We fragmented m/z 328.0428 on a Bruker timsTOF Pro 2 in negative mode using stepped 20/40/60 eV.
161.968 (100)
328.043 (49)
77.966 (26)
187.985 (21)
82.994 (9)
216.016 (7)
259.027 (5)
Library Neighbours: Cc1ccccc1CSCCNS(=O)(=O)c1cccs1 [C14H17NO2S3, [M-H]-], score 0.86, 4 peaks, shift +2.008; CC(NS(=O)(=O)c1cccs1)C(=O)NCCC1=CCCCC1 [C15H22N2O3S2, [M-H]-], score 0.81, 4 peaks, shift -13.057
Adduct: [M-H]-
Formula: C12H15N3O4S2
Fragments: 216.016 C8H10NO2S2-; 187.985 C6H6NO2S2-; 161.968 C4H4NO2S2-; 82.994 C4H3S-; 77.966 NO2S-
Name: N-{[(2R,5S)-5-(3-methyl-1,2,4-oxadiazol-5-yl)oxolan-2-yl]methyl}thiophene-2-sulfonamide
Smiles: Cc1noc(C2CCC(CNS(=O)(=O)c3cccs3)O2)n1
